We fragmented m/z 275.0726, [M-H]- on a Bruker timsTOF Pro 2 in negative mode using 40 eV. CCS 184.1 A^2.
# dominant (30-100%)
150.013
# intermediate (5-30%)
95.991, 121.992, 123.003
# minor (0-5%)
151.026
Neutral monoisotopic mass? 276.0793
Which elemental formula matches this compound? C11H12N6OS
Assign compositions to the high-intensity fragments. 150.013 C6H4N3S-
Q: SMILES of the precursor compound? COCc1nnc(CNc2ncnc3sccc23)[nH]1
